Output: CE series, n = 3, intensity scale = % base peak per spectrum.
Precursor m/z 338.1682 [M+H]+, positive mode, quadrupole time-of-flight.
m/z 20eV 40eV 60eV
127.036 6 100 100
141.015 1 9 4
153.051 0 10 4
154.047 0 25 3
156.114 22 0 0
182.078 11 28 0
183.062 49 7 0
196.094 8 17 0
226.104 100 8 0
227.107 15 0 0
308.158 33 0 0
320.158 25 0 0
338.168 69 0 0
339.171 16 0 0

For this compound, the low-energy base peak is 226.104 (C12H14F2NO+) and the high-energy base peak is 127.036 (C7H5F2+).
- Which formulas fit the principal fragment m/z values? 320.158 C17H20F2N3O+, 308.158 C16H20F2N3O+, 226.104 C12H14F2NO+, 196.094 C11H12F2N+, 183.062 C10H9F2O+, 182.078 C10H10F2N+, 156.114 C7H14N3O+, 154.047 C8H6F2N+
- What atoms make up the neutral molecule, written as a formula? C17H21F2N3O2
- Annotation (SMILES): CC(NC1CCOC1c1ccc(F)c(F)c1)C(=O)N(C)CCC#N
